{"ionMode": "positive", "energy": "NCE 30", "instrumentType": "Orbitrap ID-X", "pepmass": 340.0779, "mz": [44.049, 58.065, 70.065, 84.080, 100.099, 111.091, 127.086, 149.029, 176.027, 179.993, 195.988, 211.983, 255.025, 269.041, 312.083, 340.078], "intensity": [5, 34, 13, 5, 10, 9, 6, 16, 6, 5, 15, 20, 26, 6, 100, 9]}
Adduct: [M+H]+
Formula: C14H17N3O3S2
Smiles: CCC1C(=O)NCCN1S(=O)(=O)c1ccc2nc(C)sc2c1
